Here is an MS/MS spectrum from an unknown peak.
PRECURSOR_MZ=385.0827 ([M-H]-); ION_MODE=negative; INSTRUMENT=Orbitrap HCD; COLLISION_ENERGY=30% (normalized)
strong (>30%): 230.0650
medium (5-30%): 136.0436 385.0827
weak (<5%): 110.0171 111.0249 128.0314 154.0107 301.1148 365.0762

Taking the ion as [M-H]-, the neutral mass is 385.0827 + 1.0073 = 386.0900 Da.
Accurate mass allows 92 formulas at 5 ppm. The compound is C17H17F3N2O3S (-3.2 ppm, 9 rings plus double bonds).
Interpreting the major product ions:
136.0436 C4H10NO2S-, loss of C13H6F3NO
128.0314 C6H4F2N-, loss of C11H12FNO3S
Cleavage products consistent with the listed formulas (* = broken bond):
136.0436 *S(=O)(=O)NC(C)CC
128.0314 *Nc1ccc(F)c(F)c1
The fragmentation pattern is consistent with CCC(C)NS(=O)(=O)c1ccc(F)c(C(=O)Nc2ccc(F)c(F)c2)c1, formula C17H17F3N2O3S.
